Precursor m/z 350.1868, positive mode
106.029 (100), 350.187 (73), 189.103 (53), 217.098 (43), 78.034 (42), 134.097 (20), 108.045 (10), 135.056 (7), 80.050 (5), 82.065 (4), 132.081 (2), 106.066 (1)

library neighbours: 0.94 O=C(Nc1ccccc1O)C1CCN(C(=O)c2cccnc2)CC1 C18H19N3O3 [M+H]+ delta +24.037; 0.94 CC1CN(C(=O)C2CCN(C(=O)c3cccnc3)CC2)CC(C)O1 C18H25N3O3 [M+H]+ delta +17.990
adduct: [M+H]+
formula: C21H23N3O2
smiles: CC1Cc2ccccc2N1C(=O)C1CCN(C(=O)c2cccnc2)CC1
instrument: Bruker timsTOF Pro 2
collision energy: 20/40/60 eV combined
ccs: 188.5
